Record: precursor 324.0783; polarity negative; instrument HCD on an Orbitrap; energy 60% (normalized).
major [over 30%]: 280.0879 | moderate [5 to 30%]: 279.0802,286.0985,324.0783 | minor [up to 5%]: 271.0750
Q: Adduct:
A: [M-H]-
Q: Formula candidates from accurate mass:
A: C13H16F4NO2P (+0.3 ppm), C20H11N3O2 (+1.4 ppm), C10H20N3O5PS (-1.7 ppm), C9H14ClF2N7O2 (-3.0 ppm); 34 CHNOPSFCl formulas within 5 ppm
Q: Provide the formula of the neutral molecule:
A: C20H11N3O2
Q: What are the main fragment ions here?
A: 280.0879 C19H10N3-, 279.0802 C19H9N3-
Q: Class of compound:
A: Indoles and derivatives
Q: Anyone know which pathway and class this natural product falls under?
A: Alkaloids; Tryptophan alkaloids
Q: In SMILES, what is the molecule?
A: O=C1NC(=O)c2c1c1c3ccccc3[nH]c1c1[nH]c3ccccc3c21
Q: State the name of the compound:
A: arcyriaflavin a
Q: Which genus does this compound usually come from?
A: Lycogala
